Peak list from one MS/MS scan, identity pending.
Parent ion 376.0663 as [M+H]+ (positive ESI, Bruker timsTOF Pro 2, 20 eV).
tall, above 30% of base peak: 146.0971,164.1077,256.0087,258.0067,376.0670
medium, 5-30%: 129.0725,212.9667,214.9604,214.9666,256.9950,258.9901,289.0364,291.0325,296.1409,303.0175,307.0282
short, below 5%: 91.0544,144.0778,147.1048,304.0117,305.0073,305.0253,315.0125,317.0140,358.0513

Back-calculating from [M+H]+, 376.0663 - 1.0073 yields a neutral mass of 375.0590 Da.
Elemental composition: C17H18BrN3O2, +2.1 ppm, RDBE 10.
Interpreting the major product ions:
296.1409 C17H18N3O2+, loss of hydrogen bromide (BrH)
256.0087 C9H11BrN3O+, loss of C8H8O
212.9667 C7H6BrN2O+, loss of C10H13NO
164.1077 C10H14NO+, loss of C7H5BrN2O
146.0971 C10H12N+, loss of C7H7BrN2O2
Product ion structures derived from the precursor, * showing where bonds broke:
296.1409 *c1c(C2CC2)n[nH]c1C(=O)N1CCOC(c2ccccc2)C1
212.9667 *C(=O)c1[nH]nc(C2CC2)c1Br
164.1077 *N1CCOC(c2ccccc2)C1
The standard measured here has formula C17H18BrN3O2 and structure O=C(c1[nH]nc(C2CC2)c1Br)N1CCOC(c2ccccc2)C1.
